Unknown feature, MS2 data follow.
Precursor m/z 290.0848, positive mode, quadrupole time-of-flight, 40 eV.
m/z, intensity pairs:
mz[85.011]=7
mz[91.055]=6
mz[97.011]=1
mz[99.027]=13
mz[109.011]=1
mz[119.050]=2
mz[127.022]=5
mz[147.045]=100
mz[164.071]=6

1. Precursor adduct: [M+H]+
2. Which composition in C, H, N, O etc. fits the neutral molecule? C15H15NO3S
3. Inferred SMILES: O=C(NC(CO)c1ccsc1)c1cccc2c1OCC2
4. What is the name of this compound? N-[2-hydroxy-1-(thiophen-3-yl)ethyl]-2,3-dihydro-1-benzofuran-7-carboxamide
